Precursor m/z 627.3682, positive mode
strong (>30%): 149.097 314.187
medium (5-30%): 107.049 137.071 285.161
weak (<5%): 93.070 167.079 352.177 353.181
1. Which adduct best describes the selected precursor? [2M+H]+
2. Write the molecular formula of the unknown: C18H23N3O2
3. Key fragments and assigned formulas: 314.187 C18H24N3O2+; 149.097 C10H13O+; 137.071 C7H9N2O+
4. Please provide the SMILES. CC(C)Oc1cccc(Cn2cnc3c(c2=O)CCNCC3)c1
5. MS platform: Bruker timsTOF Pro 2
6. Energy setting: stepped 20/40/60 eV
7. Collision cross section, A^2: 238.5
